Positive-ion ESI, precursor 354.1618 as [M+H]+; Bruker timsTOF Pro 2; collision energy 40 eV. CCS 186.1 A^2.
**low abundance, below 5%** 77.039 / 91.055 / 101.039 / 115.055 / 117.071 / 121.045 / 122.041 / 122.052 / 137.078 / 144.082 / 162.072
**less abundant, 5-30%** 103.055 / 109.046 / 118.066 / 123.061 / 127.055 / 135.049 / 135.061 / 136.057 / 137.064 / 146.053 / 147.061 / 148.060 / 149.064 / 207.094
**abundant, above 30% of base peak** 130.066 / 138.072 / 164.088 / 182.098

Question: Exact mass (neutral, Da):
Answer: 353.1540
Question: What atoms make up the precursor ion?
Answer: C20H21FN3O2+
Question: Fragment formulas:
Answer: 182.098 C10H13FNO+; 164.088 C10H11FN+; 147.061 C10H8F+; 138.072 C8H9FN+; 137.064 C8H8FN+; 136.057 C8H7FN+; 123.061 C8H8F+; 109.046 C7H6F+
Question: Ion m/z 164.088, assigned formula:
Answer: C10H11FN+
Question: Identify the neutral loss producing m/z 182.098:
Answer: C10H8N2O
Question: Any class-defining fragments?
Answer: 109.046 = fluorobenzyl
Question: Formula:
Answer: C20H20FN3O2
Question: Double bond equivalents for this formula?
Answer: 12
Question: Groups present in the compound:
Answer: nitrile; urea; benzene ring; morpholine; aryl fluoride
Question: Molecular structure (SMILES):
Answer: c1c(F)cccc1C1CN(C(=O)NC(C)c2cccc(C#N)c2)CCO1
